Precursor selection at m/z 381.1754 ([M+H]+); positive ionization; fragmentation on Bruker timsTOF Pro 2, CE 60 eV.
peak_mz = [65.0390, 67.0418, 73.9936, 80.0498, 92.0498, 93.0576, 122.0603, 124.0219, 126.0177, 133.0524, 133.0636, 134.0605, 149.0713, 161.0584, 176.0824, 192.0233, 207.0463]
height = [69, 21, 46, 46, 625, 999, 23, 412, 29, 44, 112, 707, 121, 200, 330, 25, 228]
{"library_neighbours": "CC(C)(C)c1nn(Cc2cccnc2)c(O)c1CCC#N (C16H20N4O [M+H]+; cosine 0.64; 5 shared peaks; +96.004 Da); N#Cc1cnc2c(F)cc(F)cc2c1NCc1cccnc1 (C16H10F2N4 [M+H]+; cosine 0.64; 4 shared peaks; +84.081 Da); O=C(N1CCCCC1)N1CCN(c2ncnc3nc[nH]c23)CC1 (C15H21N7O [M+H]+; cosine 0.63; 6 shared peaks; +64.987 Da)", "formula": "C21H24N4OS", "fragments": "207.0463 C9H9N3OS+, 176.0824 C9H10N3O+, 124.0219 C6H6NS+, 93.0576 C6H7N+, 92.0498 C6H6N+", "groups": "methoxy, thioether, benzene ring, pyridine", "smiles": "COc1ccc(-c2nnc(SCc3cccnc3)n2C2CCCCC2)cc1"}
